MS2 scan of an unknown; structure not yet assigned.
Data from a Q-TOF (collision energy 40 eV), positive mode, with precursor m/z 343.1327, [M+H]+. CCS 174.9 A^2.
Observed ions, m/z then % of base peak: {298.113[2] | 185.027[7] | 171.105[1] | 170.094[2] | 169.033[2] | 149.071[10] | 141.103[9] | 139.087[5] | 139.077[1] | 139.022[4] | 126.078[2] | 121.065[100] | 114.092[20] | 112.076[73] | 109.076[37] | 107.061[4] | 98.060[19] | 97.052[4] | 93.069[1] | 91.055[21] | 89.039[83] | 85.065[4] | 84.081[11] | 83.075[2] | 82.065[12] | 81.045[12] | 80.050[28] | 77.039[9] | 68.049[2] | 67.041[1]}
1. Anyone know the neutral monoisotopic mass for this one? 342.1249
2. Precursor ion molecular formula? C15H23N2O5S+
3. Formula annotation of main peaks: 121.065 C8H9O+; 114.092 C6H12NO+; 112.076 C6H10NO+; 109.076 C6H9N2+; 98.060 C5H8NO+; 91.055 C7H7+; 89.039 C7H5+; 80.050 C5H6N+
4. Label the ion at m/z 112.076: C6H10NO+
5. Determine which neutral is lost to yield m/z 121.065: C7H14N2O4S
6. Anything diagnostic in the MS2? 91.055 = benzyl/tropylium
7. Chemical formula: C15H22N2O5S
8. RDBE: 6
9. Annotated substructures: amide; methoxy; sulfonamide; benzene ring; pyrrolidine
10. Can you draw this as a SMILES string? COCc1cccc(S(=O)(=O)N2CCCC2(COC)C(N)=O)c1
